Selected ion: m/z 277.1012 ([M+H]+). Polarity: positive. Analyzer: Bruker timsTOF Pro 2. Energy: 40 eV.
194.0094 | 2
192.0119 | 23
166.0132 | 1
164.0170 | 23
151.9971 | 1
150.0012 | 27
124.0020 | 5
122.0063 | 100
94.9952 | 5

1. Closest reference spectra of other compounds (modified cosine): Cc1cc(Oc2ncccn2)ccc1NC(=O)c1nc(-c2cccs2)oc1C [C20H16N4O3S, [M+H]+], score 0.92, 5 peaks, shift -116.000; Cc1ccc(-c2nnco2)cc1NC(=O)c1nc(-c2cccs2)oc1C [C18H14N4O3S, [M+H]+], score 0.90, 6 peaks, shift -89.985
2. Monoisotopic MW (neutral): 276.0932
3. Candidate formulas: C14H16N2O2S (+2.4 ppm), C11H20ClF3S (+4.7 ppm), C10H16N2O7 (-6.6 ppm); 36 CHNOPSFCl formulas within 10 ppm
4. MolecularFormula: C14H16N2O2S
5. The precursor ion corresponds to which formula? C14H17N2O2S+
6. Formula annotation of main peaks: 192.0119 C9H6NO2S+; 164.0170 C8H6NOS+; 150.0012 C7H4NOS+; 122.0063 C6H4NS+
7. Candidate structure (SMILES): CCN(C(=O)c1nc(-c2cccs2)oc1C)C1CC1
